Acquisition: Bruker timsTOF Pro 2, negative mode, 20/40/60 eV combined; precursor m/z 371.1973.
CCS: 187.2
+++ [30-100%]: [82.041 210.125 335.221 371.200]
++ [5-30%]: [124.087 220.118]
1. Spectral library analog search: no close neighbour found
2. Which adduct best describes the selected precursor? [M+Cl]-
3. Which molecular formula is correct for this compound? C16H28N6O2
4. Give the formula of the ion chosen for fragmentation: C16H28ClN6O2-
5. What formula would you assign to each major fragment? 335.221 C16H27N6O2-; 210.125 C10H16N3O2-; 82.041 C3H4N3-
6. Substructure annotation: amide; tertiary amine; urea; piperidine; pyrazole
7. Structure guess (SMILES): CC(C)n1nccc1NC(=O)NCCCN1CCC(C(N)=O)CC1
8. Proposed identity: 1-[3-({[1-(propan-2-yl)-1H-pyrazol-5-yl]carbamoyl}amino)propyl]piperidine-4-carboxamide
